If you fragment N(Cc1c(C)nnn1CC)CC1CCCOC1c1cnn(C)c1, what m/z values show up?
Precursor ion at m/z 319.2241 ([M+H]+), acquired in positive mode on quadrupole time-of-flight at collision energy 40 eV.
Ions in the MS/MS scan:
84.056 56 C3H6N3+
95.061 34 C5H7N2+
96.056 20 C4H6N3+
97.064 6 C6H9O+
112.087 77 C5H10N3+
121.077 7 C7H9N2+
124.088 72 C6H10N3+
125.083 10 C5H9N4+
125.095 51
135.092 13 C8H11N2+
137.071 12 C7H9N2O+
149.107 3 C9H13N2+
153.114 100 C7H13N4+
165.103 36 C9H13N2O+
167.119 63 C9H15N2O+
179.119 7 C10H15N2O+
